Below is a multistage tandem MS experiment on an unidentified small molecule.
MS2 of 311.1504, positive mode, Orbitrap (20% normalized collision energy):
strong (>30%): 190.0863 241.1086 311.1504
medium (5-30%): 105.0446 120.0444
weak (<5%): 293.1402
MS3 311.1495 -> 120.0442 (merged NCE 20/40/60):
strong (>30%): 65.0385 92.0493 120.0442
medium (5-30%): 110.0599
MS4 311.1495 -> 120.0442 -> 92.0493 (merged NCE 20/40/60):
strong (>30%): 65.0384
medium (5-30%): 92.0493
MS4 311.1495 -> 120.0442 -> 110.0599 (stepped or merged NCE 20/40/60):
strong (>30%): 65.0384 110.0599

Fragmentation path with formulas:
C17H19N4O2+ -(C10H13N3O)-> C7H6NO+ -(CO)-> C6H6N+
adduct: [M+H]+
formula: C17H18N4O2
smiles: CCCC(=O)Nc1ccc(C(=O)NN=Cc2cccnc2)cc1
